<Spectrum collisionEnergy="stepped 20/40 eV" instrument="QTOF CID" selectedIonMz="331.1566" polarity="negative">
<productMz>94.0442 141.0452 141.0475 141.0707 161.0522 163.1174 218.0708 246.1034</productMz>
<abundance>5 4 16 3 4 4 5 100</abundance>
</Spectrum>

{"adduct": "[M-H]-", "neutral_mass": "332.1649", "precursor_ion": "C17H20FN4O2-", "fragments": "218.0708 C14H8N3-; 161.0522 C9H6FN2-; 141.0452 C9H5N2-", "formula": "C17H21FN4O2", "rdbe": "9", "groups": "amide, benzene ring, pyrazole, aryl fluoride", "smiles": "CCN(CC(=O)NC(C)C)C(=O)c1ccc(-n2cccn2)c(F)c1"}
